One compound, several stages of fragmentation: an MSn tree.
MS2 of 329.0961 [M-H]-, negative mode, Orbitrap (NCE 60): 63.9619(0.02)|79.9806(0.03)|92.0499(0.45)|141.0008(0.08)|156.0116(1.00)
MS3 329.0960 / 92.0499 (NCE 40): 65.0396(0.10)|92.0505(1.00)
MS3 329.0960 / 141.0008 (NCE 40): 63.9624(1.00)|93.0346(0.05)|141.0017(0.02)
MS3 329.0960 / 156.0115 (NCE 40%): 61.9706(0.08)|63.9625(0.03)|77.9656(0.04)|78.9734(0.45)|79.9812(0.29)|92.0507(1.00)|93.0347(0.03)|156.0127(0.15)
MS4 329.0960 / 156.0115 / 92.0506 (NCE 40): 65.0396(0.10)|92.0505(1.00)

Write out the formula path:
C17H17N2O3S-, minus C11H11NO3S gives C6H6N-
C17H17N2O3S-, minus C11H12N2O gives C6H5O2S-
C17H17N2O3S-, minus C11H11NO gives C6H6NO2S-, minus O2S gives C6H6N-
Question: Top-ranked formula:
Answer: C17H18N2O3S
Question: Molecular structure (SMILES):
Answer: O=C1CC(CNS(=O)(=O)c2ccccc2)CN1c1ccccc1
